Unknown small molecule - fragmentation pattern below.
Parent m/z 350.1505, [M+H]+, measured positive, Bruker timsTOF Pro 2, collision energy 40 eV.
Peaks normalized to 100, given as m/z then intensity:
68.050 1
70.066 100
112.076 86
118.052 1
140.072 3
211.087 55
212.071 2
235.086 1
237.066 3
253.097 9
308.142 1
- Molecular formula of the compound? C20H19N3O3
- Structure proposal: CC(=O)N1CCCC1C(=O)Nc1ccc(-c2nc3ccccc3o2)cc1
